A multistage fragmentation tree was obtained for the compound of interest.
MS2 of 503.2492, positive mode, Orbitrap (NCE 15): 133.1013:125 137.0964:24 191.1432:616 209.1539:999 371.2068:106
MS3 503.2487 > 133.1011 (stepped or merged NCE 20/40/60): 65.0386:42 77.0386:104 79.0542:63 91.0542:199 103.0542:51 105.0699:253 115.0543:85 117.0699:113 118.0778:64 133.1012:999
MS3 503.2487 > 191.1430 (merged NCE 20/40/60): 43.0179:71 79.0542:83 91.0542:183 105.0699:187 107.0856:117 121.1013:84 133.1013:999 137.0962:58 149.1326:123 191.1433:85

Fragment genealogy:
C24H39O11+ -(C14H26O11)-> C10H13+
C24H39O11+ -(C11H20O10)-> C13H19O+
ADDUCT: [M+H]+
FORMULA: C24H38O11
CLASS: Lipids and lipid-like molecules > Fatty Acyls > Fatty acyl glycosides
NP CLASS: Terpenoids / Apocarotenoids
SMILES: CC1=CC(=O)CC(C)(C)C1C=CC(C)OC1OC(COC2OCC(O)C(O)C2O)C(O)C(O)C1O
NAME: Eriojaposide A
